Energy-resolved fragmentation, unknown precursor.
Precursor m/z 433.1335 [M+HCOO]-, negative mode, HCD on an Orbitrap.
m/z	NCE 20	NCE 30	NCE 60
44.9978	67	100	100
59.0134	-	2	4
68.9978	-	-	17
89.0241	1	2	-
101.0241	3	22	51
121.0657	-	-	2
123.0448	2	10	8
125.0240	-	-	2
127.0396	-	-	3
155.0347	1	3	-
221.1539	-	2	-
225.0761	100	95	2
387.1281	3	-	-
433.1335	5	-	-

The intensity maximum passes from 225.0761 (C11H13O5-) at low energy to 44.9978 (CHO2-) at high energy.
Q: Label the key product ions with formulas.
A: 225.0761 C11H13O5-; 101.0241 C4H5O3-; 68.9978 C3HO2-; 44.9978 CHO2-
Q: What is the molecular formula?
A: C17H24O10
Q: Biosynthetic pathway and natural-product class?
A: Terpenoids > Monoterpenoids > Iridoids monoterpenoids
Q: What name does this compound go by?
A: 7-Ketologanin
Q: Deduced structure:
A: COC(=O)C1=COC(OC2OC(CO)C(O)C(O)C2O)C2C(C)C(=O)CC12
Q: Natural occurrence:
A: Lonicera caerulea, Lonicera tatarica
